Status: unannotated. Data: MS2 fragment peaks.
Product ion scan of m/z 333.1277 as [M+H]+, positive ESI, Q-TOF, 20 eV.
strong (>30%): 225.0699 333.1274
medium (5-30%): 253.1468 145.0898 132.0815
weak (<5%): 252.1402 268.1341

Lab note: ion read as [M+H]+, so M = 333.1277 - 1.0073 = 332.1204 Da.
Formula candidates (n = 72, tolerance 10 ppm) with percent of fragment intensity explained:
C17H18ClFN4 +0.1 ppm, 96%
C14H21FN2O4S -0.6 ppm, 100%
C8H22FN6O3PS +2.6 ppm, 100%
C13H19F2N4O2P -2.8 ppm, 100%
C17H20N2O3S +2.9 ppm, 100%
Fragment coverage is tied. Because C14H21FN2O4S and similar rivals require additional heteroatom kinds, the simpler C17H20N2O3S is chosen (+2.9 ppm; RDBE 9).
How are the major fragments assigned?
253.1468 C17H19NO+, loss of H2NO2S
252.1402 C17H18NO+, loss of H3NO2S
225.0699 C10H13N2O2S+, loss of C7H8O
145.0898 C10H11N+, loss of C7H10NO3S
132.0815 C9H10N+, loss of C8H11NO3S
With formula C17H20N2O3S, the structure that explains the spectrum is c1(OCCN2CCc3cc(S(N)(=O)=O)ccc32)ccc(C)cc1.
